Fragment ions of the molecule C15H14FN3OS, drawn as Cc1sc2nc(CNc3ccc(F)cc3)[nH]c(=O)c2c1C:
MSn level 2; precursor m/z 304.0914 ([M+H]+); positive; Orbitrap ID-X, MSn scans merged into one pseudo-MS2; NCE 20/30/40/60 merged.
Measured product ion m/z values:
304.092 13
193.043 94
166.032 100
151.032 7
138.037 12
111.026 11
104.049 6
97.011 6
94.065 8
67.054 7
65.038 7
58.995 6
